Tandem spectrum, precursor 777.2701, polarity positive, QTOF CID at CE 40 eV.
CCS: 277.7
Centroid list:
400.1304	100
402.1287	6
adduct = [2M+Na]+
formula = C18H23N3O4S
fragments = 400.1304 C18H23N3NaO4S+
rdbe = 9
